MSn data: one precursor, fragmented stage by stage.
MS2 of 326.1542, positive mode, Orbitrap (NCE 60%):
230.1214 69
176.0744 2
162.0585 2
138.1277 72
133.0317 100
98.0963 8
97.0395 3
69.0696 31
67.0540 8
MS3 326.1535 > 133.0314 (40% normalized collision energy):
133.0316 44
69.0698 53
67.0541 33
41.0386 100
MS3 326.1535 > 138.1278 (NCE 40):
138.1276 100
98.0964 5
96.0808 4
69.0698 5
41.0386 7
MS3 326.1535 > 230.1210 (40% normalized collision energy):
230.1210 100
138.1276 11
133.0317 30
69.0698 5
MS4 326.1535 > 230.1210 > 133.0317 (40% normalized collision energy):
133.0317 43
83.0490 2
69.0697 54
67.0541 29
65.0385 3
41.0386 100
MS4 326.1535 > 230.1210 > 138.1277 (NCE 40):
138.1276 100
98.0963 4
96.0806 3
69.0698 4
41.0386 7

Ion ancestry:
C15H24N3O3S+ -(C10H15N3O)-> C5H9O2S+
C15H24N3O3S+ -(C6H8N2O3S)-> C9H16N+
C15H24N3O3S+ -(C4H4N2O)-> C11H20NO2S+ -(C6H11N)-> C5H9O2S+
C15H24N3O3S+ -(C4H4N2O)-> C11H20NO2S+ -(C2H4O2S)-> C9H16N+
Q: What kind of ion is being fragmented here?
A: [M+H]+
Q: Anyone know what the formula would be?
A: C15H23N3O3S
Q: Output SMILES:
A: O=S1(=O)CCC(CN2CCC(COc3ncccn3)CC2)C1
